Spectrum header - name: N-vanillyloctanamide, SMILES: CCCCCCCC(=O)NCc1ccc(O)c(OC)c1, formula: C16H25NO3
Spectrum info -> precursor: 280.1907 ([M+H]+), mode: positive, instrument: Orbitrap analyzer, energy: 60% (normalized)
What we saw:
Low: 79.0539 [C6H7+] | Mid: 122.0359 [C7H6O2+]; 94.0409 [C6H6O+]; 57.0696 [C4H9+] | High: 137.0594 [C8H9O2+]
